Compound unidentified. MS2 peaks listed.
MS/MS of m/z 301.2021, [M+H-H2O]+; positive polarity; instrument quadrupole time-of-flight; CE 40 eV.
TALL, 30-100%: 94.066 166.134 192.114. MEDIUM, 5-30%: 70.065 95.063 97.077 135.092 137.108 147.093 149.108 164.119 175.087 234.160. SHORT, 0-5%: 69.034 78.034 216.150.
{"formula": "C17H26N4O2", "smiles": "CCc1noc(CC)c1CNCC1CCOC1c1cnn(C)c1"}
